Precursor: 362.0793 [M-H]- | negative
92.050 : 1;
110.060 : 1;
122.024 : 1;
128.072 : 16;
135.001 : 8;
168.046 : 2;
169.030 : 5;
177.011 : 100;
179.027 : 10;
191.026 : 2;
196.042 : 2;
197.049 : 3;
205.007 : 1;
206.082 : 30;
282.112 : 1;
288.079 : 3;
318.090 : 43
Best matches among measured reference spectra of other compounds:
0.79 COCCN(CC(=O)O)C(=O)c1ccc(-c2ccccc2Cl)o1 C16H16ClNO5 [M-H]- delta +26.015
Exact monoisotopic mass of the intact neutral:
363.0874
Formulas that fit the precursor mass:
C20H17N3S2 (+0.5 ppm), C20H9N7O (-0.8 ppm), C18H18ClNO5 (-2.1 ppm), C10H19ClFN3O8 (+5.8 ppm), C9H14F5N7OS (-9.6 ppm); 113 CHNOPSFCl formulas within 10 ppm
From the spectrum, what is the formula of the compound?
C18H18ClNO5
What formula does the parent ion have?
C18H17ClNO5-
What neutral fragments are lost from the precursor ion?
CO2 (carbon dioxide) to 318.090
Identify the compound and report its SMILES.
O=C(O)CN(C(=O)c1ccc(-c2ccccc2Cl)o1)C1CCOCC1
Name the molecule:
2-{1-[5-(2-chlorophenyl)furan-2-yl]-N-(oxan-4-yl)formamido}acetic acid
Instrument:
Bruker timsTOF Pro 2
Which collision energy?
40 eV
CCS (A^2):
196.6
